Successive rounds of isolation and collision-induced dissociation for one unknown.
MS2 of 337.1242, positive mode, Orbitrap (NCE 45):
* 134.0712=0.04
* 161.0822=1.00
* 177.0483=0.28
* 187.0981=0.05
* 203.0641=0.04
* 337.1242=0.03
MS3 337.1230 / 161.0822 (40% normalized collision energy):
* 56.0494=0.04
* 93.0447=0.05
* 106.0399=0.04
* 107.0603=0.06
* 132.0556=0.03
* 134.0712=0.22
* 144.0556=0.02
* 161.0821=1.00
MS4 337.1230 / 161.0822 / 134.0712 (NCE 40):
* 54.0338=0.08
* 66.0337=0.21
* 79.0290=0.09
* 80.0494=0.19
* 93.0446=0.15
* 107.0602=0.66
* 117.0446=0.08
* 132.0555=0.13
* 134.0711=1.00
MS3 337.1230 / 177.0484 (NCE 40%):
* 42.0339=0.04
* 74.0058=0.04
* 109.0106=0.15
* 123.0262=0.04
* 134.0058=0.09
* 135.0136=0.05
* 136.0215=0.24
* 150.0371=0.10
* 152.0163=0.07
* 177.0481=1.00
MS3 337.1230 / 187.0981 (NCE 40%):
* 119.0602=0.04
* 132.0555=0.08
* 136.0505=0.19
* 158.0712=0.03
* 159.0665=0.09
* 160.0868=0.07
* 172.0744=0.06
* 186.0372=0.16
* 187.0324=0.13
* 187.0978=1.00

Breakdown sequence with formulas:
C17H17N6S+, minus C9H8N2S gives C8H9N4+, minus CHN gives C7H8N3+
C17H17N6S+, minus C8H8N4 gives C9H9N2S+
C17H17N6S+, minus C7H6N2S gives C10H11N4+
ADDUCT: [M+H]+
FORMULA: C17H16N6S
SMILES: c1ccc2c(N3CCN(c4nccn5nccc45)CC3)nsc2c1
